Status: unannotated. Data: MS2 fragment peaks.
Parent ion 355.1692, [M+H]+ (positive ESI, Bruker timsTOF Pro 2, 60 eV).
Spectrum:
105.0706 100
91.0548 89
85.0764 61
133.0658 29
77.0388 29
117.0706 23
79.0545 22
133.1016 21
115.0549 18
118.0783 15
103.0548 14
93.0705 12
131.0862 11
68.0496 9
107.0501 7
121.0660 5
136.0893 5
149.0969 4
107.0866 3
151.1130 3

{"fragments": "117.0706 C9H9+; 91.0548 C7H7+; 85.0764 C4H9N2+; 79.0545 C6H7+; 77.0388 C6H5+", "formula": "C17H26N2O4S", "rdbe": "6", "groups": "amide, methoxy, sulfonamide, benzene ring, piperazine", "smiles": "COc1ccc(C(C)(C)C)cc1S(=O)(=O)N1CCN(C(C)=O)CC1"}
